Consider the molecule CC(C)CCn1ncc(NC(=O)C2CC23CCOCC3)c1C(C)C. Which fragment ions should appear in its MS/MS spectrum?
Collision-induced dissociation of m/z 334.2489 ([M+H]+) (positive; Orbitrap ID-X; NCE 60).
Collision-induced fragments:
strong (>30%): 91.054 [C7H7+] 93.070 [C7H9+] 95.049 [C6H7O+]
